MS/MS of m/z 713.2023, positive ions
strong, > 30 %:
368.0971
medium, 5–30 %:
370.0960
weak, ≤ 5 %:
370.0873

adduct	[2M+Na]+
formula	C15H23NO4S2
instrument	Bruker timsTOF Pro 2
collision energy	20 eV
ccs	257.7
